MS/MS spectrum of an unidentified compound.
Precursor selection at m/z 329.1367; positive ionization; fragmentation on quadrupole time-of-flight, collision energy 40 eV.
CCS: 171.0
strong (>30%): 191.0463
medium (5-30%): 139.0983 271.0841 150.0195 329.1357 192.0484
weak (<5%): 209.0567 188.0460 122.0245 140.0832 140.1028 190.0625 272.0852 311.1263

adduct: [M+H]+
formula: C15H16N6O3
smiles: c12ncn(C)c(=O)c1c(C(=O)Nc1nnc3n1CCCC3)c(C)o2
